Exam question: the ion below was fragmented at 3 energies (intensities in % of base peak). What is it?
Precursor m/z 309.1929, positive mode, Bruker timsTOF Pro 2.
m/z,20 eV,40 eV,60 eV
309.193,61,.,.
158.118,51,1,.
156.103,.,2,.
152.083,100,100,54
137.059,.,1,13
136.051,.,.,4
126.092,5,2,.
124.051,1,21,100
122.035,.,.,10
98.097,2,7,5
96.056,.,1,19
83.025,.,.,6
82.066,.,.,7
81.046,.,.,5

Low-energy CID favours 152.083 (C7H10N3O+), whereas high-energy CID favours 124.051 (C5H6N3O+).
- Fragmented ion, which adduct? [M+H]+
- Which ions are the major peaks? 158.118 C8H16NO2+, 152.083 C7H10N3O+, 137.059 C8H9O2+, 124.051 C5H6N3O+, 96.056 C4H6N3+
- Empirical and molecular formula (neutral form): C15H24N4O3
- SMILES: CCc1cc(NC(=O)N2CC(C)C(C)(C(=O)OC)C2)n(C)n1
- Structure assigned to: methyl (3S,4S)-1-[(3-ethyl-1-methyl-1H-pyrazol-5-yl)carbamoyl]-3,4-dimethylpyrrolidine-3-carboxylate
